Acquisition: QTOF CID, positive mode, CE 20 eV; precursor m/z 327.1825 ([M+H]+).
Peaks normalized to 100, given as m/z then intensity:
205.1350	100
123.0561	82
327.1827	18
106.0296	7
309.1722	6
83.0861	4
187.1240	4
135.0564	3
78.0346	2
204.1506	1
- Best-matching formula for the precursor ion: C18H23N4O2+
- Product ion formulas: 205.1350 C12H17N2O+, 123.0561 C6H7N2O+, 106.0296 C6H4NO+
- Composition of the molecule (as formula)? C18H22N4O2
- IHD? 10
- Structural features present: amide, pyridine
- Deduced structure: CCCC(C)(CNC(=O)c1ccccn1)NC(=O)c1ccccn1
